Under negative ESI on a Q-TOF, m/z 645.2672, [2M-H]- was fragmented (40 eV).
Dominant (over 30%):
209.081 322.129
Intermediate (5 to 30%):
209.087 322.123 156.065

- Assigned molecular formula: C16H21NO6
- For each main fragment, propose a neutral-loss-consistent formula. 322.129 C16H20NO6-, 156.065 C7H10NO3-
- Elucidated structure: COc1cccc(COC(C)C(=O)N2CCOCC2C(=O)O)c1
